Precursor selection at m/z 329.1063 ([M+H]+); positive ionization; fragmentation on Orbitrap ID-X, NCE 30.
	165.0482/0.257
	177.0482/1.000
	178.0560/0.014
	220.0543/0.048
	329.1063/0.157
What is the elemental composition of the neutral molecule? C16H16N4O2S
Assign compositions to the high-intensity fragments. 220.0543 C10H10N3OS+, 177.0482 C9H9N2S+, 165.0482 C8H9N2S+
Groups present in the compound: amide; thiophene; pyrazole
Enter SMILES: Cn1nc(-c2cccs2)cc1CNC(=O)c1cc(C2CC2)on1
